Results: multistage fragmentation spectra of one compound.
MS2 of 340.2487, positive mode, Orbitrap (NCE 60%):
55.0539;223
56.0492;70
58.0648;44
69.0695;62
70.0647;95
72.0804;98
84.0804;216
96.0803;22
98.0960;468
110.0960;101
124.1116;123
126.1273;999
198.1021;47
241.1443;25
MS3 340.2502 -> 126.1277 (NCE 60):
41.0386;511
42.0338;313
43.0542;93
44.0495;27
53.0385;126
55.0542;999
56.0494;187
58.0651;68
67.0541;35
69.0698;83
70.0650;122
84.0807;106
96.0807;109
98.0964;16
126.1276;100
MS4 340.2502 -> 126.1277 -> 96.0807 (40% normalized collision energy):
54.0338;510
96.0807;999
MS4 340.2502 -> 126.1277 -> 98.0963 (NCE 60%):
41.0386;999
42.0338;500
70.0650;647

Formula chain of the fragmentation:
C20H30N5+ -(C12H14N4)-> C8H16N+ -(C2H6)-> C6H10N+
C20H30N5+ -(C12H14N4)-> C8H16N+ -(C2H4)-> C6H12N+
- Precursor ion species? [M+H]+
- Write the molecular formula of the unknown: C20H29N5
- Structural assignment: CCCN1CCC(N2CCCC2c2nc(-c3ccccc3)n[nH]2)CC1
- Identify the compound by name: 4-[2-(5-PHENYL-4H-1,2,4-TRIAZOL-3-YL)PYRROLIDIN-1-YL]-1-PROPYLPIPERIDINE
